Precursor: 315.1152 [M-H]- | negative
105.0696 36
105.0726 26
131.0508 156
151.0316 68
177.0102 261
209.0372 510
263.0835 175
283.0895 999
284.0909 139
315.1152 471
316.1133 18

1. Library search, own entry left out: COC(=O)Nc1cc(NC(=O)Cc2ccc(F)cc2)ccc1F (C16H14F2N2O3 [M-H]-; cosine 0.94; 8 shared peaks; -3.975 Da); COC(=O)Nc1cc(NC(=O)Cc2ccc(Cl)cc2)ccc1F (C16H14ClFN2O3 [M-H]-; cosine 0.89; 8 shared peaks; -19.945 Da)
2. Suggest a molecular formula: C17H17FN2O3
3. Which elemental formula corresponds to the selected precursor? C17H16FN2O3-
4. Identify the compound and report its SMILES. COC(=O)Nc1cc(NC(=O)Cc2ccc(C)cc2)ccc1F
5. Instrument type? Bruker timsTOF Pro 2
6. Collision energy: 20 eV
7. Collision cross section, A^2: 182.1
